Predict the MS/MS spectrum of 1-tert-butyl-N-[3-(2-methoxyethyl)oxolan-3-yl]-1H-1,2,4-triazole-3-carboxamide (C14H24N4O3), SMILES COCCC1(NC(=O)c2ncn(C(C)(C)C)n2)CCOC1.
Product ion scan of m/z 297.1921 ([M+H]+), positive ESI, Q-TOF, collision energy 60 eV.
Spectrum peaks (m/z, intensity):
INTENSE (above 30% of base peak): 96.020 | MODERATE (5-30%): 97.066,95.036,77.039,113.047,79.055 | FAINT (below 5%): 163.062,70.041,69.009,69.071,135.067,181.074
Ion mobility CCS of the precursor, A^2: 171.6
